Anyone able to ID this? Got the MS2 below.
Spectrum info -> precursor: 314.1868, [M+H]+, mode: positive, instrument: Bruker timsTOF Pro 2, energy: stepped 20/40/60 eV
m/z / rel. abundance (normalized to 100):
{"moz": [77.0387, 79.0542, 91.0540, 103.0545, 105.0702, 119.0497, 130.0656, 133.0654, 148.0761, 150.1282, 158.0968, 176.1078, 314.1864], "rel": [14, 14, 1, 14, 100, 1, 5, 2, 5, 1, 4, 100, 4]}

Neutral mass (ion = [M+H]+): 314.1868 - 1.0073 = 313.1795 Da.
How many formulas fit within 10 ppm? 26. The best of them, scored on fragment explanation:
C18H23N3O2 +1.6 ppm, 100%
C15H24FN3O3 -2.1 ppm, 97%
C16H28NO3P -3.7 ppm, 96%
C11H20FN9O +6.5 ppm, 100%
Tied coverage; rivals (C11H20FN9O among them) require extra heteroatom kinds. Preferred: C18H23N3O2, +1.6 ppm, RDBE 9.
Interpretation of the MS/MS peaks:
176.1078 C11H14NO+, loss of C7H10N2O
158.0968 C11H12N+, loss of C7H12N2O2
148.0761 C9H10NO+, loss of C9H14N2O
130.0656 C9H8N+, loss of C9H16N2O2
105.0702 C8H9+, loss of C10H15N3O2
103.0545 C8H7+, loss of C10H17N3O2
79.0542 C6H7+, loss of C12H17N3O2
77.0387 C6H5+, loss of C12H19N3O2; phenyl
What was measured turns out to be CCN(CCc1ccccc1)C(=O)Nc1c(C)noc1C1CC1, i.e. C18H23N3O2.
